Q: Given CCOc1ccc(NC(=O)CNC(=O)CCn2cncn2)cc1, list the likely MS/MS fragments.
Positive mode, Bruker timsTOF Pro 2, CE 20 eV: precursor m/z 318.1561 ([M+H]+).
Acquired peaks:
strong (>30%): 112.040 [C5H6NO2+] 124.051 [C5H6N3O+] 138.092 [C8H12NO+] 153.078 [C6H9N4O+] 181.073 [C7H9N4O2+]
medium (5-30%): 84.045 [C4H6NO+] 249.124 [C13H17N2O3+] 318.157 [C15H20N5O3+]
